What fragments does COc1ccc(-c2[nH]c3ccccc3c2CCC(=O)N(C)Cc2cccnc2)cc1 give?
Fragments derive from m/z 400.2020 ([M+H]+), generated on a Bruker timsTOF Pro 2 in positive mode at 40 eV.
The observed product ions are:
≤ 5 %: 92.0495 [C6H6N+]	94.0653 [C6H8N+]	221.0842 [C15H11NO+]
5–30 %: 123.0921 [C7H11N2+]	205.0893 [C15H11N+]
> 30 %: 236.1079 [C16H14NO+]
Collision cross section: 191.8
